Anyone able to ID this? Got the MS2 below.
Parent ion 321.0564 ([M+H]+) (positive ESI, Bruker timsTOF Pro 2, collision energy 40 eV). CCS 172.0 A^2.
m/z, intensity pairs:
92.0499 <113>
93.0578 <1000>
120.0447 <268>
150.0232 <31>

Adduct [M+H]+ -> M = 321.0564 - 1.0073 = 320.0491 Da
Formula: C16H14Cl2N2O, +2.5 ppm, RDBE 10 (one of 96 candidates at 10 ppm).
Can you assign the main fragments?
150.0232 C9H7Cl+, loss of C7H8ClN2O
120.0447 C7H6NO+, loss of C9H9Cl2N
93.0578 C6H7N+, loss of C10H8Cl2NO
92.0499 C6H6N+, loss of C10H9Cl2NO
The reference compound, O=C(Cc1cccnc1)NC1(c2ccc(Cl)c(Cl)c2)CC1, has the formula C16H14Cl2N2O.
